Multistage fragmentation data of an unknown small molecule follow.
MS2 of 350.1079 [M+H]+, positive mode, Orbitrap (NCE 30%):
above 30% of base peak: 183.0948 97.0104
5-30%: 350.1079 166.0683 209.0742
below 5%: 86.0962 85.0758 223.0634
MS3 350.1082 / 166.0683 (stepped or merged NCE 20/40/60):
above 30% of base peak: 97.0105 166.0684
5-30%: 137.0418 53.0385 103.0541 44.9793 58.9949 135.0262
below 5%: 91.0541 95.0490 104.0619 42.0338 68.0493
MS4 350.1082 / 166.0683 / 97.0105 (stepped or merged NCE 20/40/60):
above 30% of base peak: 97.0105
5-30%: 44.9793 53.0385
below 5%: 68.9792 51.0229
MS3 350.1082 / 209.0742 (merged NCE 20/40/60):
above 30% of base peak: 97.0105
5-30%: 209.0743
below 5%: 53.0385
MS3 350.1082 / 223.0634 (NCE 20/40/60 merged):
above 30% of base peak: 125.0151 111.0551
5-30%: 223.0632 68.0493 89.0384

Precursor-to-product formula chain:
C17H21ClN3OS+, minus C8H9ClN2O gives C9H12NS+, minus C4H7N gives C5H5S+
C17H21ClN3OS+, minus C7H8ClN gives C10H13N2OS+
C17H21ClN3OS+, minus C6H9NS gives C11H12ClN2O+
formula	C17H20ClN3OS
smiles	O=C(NCc1ccc(Cl)cc1)NC1CCN(Cc2ccsc2)C1
